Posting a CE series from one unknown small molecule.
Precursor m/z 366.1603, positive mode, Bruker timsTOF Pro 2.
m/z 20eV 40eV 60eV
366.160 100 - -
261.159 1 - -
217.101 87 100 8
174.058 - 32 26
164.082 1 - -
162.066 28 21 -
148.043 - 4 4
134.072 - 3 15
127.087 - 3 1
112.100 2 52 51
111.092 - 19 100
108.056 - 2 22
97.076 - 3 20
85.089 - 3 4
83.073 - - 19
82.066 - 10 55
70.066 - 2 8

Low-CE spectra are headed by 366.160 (C16H24N5O3S+); high-CE spectra are headed by 111.092 (C6H11N2+).
- How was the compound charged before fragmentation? [M+H]+
- Which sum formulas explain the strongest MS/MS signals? 217.101 C9H17N2O2S+, 174.058 C7H12NO2S+, 162.066 C8H8N3O+, 134.072 C7H8N3+, 112.100 C6H12N2+, 111.092 C6H11N2+, 108.056 C5H6N3+, 97.076 C5H9N2+
- Empirical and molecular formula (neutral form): C16H23N5O3S
- Any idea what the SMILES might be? Cn1cc(-c2cc(CN3CCCN(S(=O)(=O)C4CC4)CC3)on2)cn1
